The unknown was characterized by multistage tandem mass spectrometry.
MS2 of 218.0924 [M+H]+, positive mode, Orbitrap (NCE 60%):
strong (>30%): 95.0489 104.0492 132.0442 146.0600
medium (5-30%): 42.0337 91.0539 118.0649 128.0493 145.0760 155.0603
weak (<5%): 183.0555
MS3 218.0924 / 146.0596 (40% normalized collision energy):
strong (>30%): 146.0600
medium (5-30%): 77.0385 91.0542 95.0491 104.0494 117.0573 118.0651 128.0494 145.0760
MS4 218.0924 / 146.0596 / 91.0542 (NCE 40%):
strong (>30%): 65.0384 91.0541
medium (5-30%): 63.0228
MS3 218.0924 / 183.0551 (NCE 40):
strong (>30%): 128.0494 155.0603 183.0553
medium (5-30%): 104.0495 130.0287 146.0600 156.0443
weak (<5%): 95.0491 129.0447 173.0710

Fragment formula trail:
C11H12N3O2+, minus H5NO gives C11H7N2O+
Formula: C11H11N3O2
Smiles: Cn1cc(Nc2ccccc2)c(C(=O)O)n1
